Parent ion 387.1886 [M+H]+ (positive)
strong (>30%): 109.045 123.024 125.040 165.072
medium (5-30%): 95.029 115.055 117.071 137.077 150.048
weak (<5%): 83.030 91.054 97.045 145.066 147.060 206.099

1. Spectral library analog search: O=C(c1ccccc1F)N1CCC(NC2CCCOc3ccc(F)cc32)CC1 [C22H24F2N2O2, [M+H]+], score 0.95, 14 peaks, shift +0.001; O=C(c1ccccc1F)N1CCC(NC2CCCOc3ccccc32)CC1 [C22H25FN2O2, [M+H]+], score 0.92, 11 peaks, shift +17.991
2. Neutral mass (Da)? 386.1806
3. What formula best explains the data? C22H24F2N2O2
4. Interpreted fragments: 125.040 C7H6FO+; 123.024 C7H4FO+; 115.055 C9H7+; 97.045 C6H6F+; 95.029 C6H4F+
5. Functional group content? amide; secondary amine; benzene ring; piperidine; aryl fluoride
6. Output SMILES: c1(F)ccccc1C(=O)N1CCC(NC2CCCOc3cc(F)ccc32)CC1
7. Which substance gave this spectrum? N-(8-fluoro-2,3,4,5-tetrahydro-1-benzoxepin-5-yl)-1-(2-fluorobenzoyl)piperidin-4-amine
8. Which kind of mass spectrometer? Bruker timsTOF Pro 2
9. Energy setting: 60 eV
10. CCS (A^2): 186.5
